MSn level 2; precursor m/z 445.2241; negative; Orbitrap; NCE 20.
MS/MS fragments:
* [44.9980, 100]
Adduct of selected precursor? [M+HCOO]-. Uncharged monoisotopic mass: 400.2250. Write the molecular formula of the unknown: C24H32O5. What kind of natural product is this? Shikimates and Phenylpropanoids / Coumarins / Simple coumarins. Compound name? 7-[(2,6-dihydroxy-2,5,5,8a-tetramethyl-3,4,4a,6,7,8-hexahydro-1H-naphthalen-1-yl)methoxy]chromen-2-one. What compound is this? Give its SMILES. CC1(O)CCC2C(C)(C)C(O)CCC2(C)C1COc1ccc2ccc(=O)oc2c1.
